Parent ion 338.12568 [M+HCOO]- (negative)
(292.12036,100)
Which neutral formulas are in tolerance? C12H20FNO6 (0.0 ppm), C16H15N5O (-0.6 ppm), C13H24FNOS2 (-2.9 ppm), C15H19NO5 (+3.9 ppm); 12 CHNOPSFCl formulas within 5 ppm
What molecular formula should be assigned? C16H15N5O
Fragmentation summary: 292.12036 C16H14N5O-
Candidate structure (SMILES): O=C(Nc1cccc(-c2ccn[nH]2)c1)c1n[nH]c2c1CCC2
MS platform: Orbitrap ID-X
Energy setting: NCE 15
